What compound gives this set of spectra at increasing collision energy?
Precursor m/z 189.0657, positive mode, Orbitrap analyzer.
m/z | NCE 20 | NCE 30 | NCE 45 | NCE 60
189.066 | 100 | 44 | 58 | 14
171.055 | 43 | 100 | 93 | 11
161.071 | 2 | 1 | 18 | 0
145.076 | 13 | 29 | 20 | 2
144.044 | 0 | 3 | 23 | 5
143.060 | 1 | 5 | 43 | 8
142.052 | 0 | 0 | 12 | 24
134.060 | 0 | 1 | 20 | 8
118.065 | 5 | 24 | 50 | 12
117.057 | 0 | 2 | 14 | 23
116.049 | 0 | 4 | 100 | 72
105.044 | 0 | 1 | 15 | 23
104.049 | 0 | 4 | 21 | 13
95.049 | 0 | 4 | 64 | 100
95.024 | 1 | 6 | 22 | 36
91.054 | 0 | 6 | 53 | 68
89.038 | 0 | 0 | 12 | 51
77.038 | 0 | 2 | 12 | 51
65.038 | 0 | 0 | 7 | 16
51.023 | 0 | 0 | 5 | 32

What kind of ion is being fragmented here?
[M+H]+
Major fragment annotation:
171.055 C10H7N2O+, 161.071 C9H9N2O+, 145.076 C9H9N2+, 143.060 C9H7N2+, 142.052 C9H6N2+, 95.024 C4H3N2O+, 77.038 C6H5+
Composition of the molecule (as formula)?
C10H8N2O2
Give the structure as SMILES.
O=C(O)c1ccnn1-c1ccccc1
